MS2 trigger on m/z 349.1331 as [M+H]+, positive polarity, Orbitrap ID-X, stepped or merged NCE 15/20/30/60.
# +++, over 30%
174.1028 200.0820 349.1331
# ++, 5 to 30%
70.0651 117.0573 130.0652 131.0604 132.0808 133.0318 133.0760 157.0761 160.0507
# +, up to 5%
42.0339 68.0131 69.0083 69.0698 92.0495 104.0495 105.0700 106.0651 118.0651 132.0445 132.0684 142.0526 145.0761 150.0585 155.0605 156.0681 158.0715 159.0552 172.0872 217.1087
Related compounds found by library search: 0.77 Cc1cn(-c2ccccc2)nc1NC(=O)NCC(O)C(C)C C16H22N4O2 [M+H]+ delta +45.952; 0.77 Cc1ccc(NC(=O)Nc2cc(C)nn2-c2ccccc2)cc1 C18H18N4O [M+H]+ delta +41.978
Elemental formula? C16H20N4O3S
Elemental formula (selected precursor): C16H21N4O3S+
Going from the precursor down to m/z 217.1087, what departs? C5H8O2S
SMILES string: Cc1cc(NC(=O)NC2(C)CCS(=O)(=O)C2)nn1-c1ccccc1
